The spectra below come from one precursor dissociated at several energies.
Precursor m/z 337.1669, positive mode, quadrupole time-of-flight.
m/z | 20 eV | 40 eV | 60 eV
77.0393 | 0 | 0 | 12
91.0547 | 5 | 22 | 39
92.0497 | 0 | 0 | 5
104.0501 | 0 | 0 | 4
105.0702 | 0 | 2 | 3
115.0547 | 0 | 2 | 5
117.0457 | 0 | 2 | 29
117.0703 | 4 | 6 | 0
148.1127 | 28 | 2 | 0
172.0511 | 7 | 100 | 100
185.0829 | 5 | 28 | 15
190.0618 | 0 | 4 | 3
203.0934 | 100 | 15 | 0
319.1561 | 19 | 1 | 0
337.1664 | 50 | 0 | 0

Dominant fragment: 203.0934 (C10H11N4O+) at low energy, 172.0511 (C9H6N3O+) at high energy.
{"adduct": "[M+H]+", "fragments": "319.1561 C19H19N4O+; 203.0934 C10H11N4O+; 185.0829 C10H9N4+; 172.0511 C9H6N3O+; 148.1127 C10H14N+; 91.0547 C7H7+; 77.0393 C6H5+", "formula": "C19H20N4O2", "smiles": "CN(C(=O)c1ncn(-c2ccccc2)n1)C(CO)Cc1ccccc1"}
